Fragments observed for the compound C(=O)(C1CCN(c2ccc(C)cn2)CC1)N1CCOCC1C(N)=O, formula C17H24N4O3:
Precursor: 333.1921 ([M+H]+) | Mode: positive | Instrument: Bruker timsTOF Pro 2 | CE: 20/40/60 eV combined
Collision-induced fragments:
333.192:100[C17H25N4O3+] 203.119:80[C12H15N2O+] 121.076:76[C7H9N2+] 175.124:29[C11H15N2+] 147.092:17[C9H11N2+] 92.049:14[C6H6N+] 173.108:10[C11H13N2+] 109.076:9[C6H9N2+] 185.108:8[C12H13N2+] 316.166:6[C17H22N3O3+] 159.093:5[C10H11N2+] 93.057:4 133.077:3[C8H9N2+] 146.084:2[C9H10N2+]
CCS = 171.2
